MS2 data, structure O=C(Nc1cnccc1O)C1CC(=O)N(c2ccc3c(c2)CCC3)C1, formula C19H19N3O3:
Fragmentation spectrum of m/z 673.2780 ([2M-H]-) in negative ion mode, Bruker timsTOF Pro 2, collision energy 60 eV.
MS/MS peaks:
strong (>30%): 109.0408 191.0487 203.0461 336.1350
medium (5-30%): 119.0253 159.0568
weak (<5%): 204.0552
Ion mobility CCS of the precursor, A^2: 245.1
